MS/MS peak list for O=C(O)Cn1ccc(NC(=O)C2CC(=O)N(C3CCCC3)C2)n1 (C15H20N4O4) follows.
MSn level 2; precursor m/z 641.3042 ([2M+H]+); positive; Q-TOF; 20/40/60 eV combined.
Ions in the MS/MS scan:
BEGIN PEAKS
321.156 ... 100
224.067 ... 50
178.061 ... 5
98.097 ... 20
END PEAKS
Ion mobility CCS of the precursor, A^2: 243.1
